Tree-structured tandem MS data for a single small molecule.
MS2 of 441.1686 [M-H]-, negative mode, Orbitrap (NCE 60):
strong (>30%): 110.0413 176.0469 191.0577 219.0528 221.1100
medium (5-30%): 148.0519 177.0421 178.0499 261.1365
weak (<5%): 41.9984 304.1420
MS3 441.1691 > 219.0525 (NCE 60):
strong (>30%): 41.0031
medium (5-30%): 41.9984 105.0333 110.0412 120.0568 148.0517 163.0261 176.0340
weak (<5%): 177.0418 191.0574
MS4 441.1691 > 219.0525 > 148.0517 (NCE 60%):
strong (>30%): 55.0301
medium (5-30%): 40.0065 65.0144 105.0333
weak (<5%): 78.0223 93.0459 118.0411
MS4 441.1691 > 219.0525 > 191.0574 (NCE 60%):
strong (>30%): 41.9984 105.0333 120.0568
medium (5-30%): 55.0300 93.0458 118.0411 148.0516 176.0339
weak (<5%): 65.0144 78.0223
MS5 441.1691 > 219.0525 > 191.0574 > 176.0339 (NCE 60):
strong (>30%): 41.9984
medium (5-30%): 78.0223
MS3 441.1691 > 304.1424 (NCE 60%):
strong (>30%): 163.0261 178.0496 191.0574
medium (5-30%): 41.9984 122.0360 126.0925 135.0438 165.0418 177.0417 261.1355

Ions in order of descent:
C21H22FN6O4- -(C12H15FN2O)-> C9H7N4O3- -(CO)-> C8H7N4O2- -(CH3)-> C7H4N4O2-
Empirical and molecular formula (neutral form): C21H23FN6O4
Write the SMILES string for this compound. c1(=O)[nH]c(=O)n(C)c2nc(CCC(=O)N3CCC(C(=O)Nc4cccc(F)c4)CC3)[nH]c12
